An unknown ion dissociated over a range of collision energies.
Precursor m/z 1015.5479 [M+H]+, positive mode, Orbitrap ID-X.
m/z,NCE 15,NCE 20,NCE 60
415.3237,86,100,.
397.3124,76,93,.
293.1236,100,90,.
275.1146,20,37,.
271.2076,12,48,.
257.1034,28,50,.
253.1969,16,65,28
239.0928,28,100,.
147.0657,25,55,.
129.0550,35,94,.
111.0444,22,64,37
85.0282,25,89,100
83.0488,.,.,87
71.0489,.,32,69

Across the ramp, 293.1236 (C12H21O8+) is the base peak at the low end and 85.0282 (C4H5O2+) at the high end.
Fragment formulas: 415.3237 C27H43O3+, 397.3124 C27H41O2+, 293.1236 C12H21O8+, 275.1146 C12H19O7+, 271.2076 C19H27O+, 257.1034 C12H17O6+, 253.1969 C19H25+, 147.0657 C6H11O4+. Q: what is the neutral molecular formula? C51H82O20. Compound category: Lipids and lipid-like molecules > Steroids and steroid derivatives. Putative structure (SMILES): CC1CCC2(OC1)OC1CC3C4CC=C5CC(OC6OC(CO)C(OC7OC(C)C(OC8OC(C)C(O)C(O)C8O)C(O)C7O)C(O)C6OC6OC(C)C(O)C(O)C6O)CCC5(C)C4CCC3(C)C1C2C. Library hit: Formosanin C. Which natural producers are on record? Paris polyphylla, Trachycarpus wagnerianus, among others.
